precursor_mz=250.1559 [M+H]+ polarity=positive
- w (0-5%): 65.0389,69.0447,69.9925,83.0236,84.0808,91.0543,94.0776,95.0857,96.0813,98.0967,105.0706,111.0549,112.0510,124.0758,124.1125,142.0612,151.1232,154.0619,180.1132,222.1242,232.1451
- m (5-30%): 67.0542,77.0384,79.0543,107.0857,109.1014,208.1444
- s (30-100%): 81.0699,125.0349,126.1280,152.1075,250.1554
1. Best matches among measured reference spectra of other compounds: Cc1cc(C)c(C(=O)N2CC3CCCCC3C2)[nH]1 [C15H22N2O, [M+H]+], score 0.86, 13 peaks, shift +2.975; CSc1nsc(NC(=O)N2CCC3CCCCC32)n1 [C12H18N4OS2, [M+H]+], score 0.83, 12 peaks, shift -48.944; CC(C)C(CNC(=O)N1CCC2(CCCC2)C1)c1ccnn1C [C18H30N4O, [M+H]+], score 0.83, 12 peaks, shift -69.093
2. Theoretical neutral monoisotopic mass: 249.1477
3. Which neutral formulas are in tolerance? C10H20FN3O3 (-1.0 ppm), C11H24NO3P (-3.0 ppm), C13H19N3O2 (+3.6 ppm), C12H24ClNO2 (-3.7 ppm), C8H20ClN7 (+7.0 ppm); 6 CHNOPSFCl formulas within 10 ppm
4. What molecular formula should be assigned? C13H19N3O2
5. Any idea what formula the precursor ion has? C13H20N3O2+
6. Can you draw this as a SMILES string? C1CCC12CCN(C(=O)Nc1cc(C)on1)CC2
7. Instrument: Bruker timsTOF Pro 2
8. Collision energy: 20/40/60 eV combined
9. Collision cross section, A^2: 158.0
